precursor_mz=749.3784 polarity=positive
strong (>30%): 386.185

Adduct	[2M+Na]+
Neutral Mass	363.1947
Formula	C22H25N3O2
Instrument	Bruker timsTOF Pro 2
Collision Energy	40 eV
Ccs	265.7
